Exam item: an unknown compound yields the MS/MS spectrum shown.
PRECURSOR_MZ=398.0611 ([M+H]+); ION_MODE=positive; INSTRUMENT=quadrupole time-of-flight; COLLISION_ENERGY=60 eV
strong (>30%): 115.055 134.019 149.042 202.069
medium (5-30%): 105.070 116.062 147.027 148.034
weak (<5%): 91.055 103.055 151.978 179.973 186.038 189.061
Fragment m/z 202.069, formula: C12H12NS+
Assigned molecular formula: C17H14F3N3OS2
Predicted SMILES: Cc1sc(CCNC(=O)c2cnc(C(F)(F)F)s2)nc1-c1ccccc1
